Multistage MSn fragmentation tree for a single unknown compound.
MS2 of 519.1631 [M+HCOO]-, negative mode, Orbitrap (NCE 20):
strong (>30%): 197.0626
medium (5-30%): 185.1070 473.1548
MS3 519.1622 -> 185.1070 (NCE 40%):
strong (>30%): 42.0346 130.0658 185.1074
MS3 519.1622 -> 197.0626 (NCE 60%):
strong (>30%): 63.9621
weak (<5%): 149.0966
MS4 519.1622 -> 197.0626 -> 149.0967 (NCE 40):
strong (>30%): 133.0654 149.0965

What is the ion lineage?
C25H31N2O6S2- -(C13H18O6S2)-> C12H13N2-
formula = C24H30N2O4S2
smiles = c1cc(S(=O)(=O)C2CS(=O)(=O)CC2NCCc2c[nH]c3ccccc23)ccc1C(C)(C)C
